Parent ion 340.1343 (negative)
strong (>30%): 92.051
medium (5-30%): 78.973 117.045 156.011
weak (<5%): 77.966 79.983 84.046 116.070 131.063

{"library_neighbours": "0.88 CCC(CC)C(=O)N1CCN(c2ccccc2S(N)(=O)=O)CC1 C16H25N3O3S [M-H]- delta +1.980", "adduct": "[M-H]-", "formula": "C15H23N3O4S", "smiles": "c1ccc(S(N)(=O)=O)c(N2CCN(C(=O)C(CC)OC)CC2)c1", "instrument": "Bruker timsTOF Pro 2", "collision_energy": "60 eV", "ccs": "181.6"}
